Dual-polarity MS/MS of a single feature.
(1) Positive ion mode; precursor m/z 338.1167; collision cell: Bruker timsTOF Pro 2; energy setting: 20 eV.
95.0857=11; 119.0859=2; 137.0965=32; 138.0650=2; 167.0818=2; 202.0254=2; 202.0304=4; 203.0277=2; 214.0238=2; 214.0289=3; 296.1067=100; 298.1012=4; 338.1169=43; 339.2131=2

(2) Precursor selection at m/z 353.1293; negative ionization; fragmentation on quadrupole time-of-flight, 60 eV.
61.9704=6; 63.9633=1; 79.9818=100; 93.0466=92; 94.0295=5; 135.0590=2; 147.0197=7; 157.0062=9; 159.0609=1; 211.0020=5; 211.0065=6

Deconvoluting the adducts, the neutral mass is 354.1360 from 338.1167 as [M+H-NH3]+, 354.1366 from 353.1293 as [M-H]-.
Formula: C15H22N4O4S
Fragments: from the [M-H]- precursor, 157.0062 C5H5N2O2S-; 94.0295 C5H4NO-; 93.0466 C5H5N2-; 79.9818 H2NO2S-; 61.9704 NOS-
Smiles: c1cnc(S(N)(=O)=O)cc1C(=O)NC(CC(N)=O)C1CCCCC1
Name: 3-cyclohexyl-3-[(2-sulfamoylpyridin-4-yl)formamido]propanamide
